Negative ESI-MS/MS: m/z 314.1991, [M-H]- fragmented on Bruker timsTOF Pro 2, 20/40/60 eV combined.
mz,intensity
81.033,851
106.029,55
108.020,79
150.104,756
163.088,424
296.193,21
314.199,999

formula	C17H25N5O
smiles	CC(C1CC1)n1cc(NC(=O)NCC2CCC(C#N)CC2)cn1
